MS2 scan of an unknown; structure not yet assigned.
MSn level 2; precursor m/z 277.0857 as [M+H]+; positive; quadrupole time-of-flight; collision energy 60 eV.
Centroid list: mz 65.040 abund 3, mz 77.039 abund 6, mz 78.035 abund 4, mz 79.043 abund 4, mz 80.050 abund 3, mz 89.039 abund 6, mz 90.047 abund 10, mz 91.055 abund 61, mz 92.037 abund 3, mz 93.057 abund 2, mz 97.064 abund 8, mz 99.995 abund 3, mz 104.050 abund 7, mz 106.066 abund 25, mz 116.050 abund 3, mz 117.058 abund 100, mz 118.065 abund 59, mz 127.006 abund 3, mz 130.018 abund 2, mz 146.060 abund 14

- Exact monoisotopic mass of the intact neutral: 276.0778
- Molecular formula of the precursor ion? C13H14ClN4O+
- Which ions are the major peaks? 118.065 C8H8N+, 117.058 C8H7N+, 91.055 C7H7+
- Suggest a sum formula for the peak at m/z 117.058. C8H7N+
- m/z 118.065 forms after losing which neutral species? C5H6ClN3O
- Formula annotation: C13H13ClN4O
- Double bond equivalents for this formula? 9
- Identify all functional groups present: amide; pyridine; pyrazole; aryl chloride
- Any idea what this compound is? rac-(1R,2R)-N-(4-chloro-1-methyl-1H-pyrazol-3-yl)-2-(pyridin-4-yl)cyclopropane-1-carboxamide
- Structure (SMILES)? c1(NC(=O)C2CC2c2ccncc2)nn(C)cc1Cl
